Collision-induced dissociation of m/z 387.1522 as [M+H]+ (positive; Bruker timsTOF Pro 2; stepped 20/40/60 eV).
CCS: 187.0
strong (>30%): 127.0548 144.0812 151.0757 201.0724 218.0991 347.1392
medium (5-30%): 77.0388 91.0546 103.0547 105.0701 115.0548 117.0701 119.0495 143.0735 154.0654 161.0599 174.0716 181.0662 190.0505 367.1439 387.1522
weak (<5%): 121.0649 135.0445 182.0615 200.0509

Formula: C21H20F2N2O3
Smiles: COc1cc(CCNC(=O)Nc2cccc3ccccc23)ccc1OC(F)F
